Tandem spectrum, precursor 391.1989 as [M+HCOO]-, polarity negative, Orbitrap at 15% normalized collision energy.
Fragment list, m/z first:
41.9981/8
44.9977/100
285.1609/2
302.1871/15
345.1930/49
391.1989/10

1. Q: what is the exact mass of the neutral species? 346.2005
2. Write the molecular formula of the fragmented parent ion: C19H27N4O5-
3. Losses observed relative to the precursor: CH2O2 (formic acid from the adduct) to 345.1930
4. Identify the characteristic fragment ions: 41.9981 = cyanate
5. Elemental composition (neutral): C18H26N4O3
6. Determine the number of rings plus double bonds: 8
7. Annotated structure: C(=O)(NCC1CN2CCCC2CO1)C(Cc1ccccc1)NC(N)=O
